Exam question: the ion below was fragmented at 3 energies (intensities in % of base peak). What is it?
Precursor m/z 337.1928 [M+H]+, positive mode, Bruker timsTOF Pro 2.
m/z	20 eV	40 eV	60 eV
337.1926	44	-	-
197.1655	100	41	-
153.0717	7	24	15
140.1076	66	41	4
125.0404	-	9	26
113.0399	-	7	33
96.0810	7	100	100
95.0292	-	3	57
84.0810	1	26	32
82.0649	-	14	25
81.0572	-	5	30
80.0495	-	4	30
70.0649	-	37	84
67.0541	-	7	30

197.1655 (C11H21N2O+) dominates at low energy and 96.0810 (C6H10N+) at high energy.
FRAGMENTS: 197.1655 C11H21N2O+; 153.0717 C9H10FO+; 140.1076 C8H14NO+; 113.0399 C6H6FO+; 96.0810 C6H10N+; 95.0292 C6H4F+; 84.0810 C5H10N+; 82.0649 C5H8N+
FORMULA: C18H25FN2O3
SMILES: CC(C)(Oc1ccc(F)cc1)C(=O)N1CC(NC2CCOCC2)C1
